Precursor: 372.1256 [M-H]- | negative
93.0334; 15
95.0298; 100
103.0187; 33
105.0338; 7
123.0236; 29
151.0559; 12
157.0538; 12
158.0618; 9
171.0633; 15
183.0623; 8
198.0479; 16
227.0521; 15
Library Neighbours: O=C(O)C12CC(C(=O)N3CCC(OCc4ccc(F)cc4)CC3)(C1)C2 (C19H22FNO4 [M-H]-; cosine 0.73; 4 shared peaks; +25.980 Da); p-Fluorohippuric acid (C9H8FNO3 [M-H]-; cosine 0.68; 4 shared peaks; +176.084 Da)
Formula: C20H20FNO5
Groups: carboxylic acid; amide; benzene ring; morpholine; aryl fluoride
Smiles: O=C(O)CC1CN(C(=O)c2ccccc2OCc2ccc(F)cc2)CCO1
Instrument: Bruker timsTOF Pro 2
Collision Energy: 60 eV
Ccs: 203.4
